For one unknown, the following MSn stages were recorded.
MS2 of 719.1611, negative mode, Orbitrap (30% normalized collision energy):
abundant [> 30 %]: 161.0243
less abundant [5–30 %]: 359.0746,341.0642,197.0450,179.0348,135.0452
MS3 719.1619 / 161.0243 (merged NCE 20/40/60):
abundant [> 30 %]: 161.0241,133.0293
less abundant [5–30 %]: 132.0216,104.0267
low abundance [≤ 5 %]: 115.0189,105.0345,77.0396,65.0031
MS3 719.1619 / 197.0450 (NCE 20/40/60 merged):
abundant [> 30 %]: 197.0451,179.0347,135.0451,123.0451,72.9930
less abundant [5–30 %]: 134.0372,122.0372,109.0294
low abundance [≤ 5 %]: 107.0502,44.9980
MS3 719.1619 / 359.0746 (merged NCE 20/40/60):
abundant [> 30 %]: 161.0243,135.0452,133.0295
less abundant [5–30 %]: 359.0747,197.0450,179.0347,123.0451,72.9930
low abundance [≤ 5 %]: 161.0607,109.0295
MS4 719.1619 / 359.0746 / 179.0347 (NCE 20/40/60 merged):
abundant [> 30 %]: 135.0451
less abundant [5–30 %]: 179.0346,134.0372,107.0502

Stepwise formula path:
C36H31O16-, minus C27H26O13 gives C9H5O3-
C36H31O16-, minus C27H22O11 gives C9H9O5-
C36H31O16-, minus C18H16O8 gives C18H15O8-, minus C9H8O4 gives C9H7O4-
ADDUCT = [M-H]-
FORMULA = C36H32O16
CLASS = Cyclobutane lignans
NAME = Sagerinic acid
SMILES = OC(=O)C(Cc1ccc(O)c(O)c1)OC(=O)C1C(C(=O)OC(Cc2ccc(O)c(O)c2)C(=O)O)C(c2ccc(O)c(O)c2)C1c1ccc(O)c(O)c1
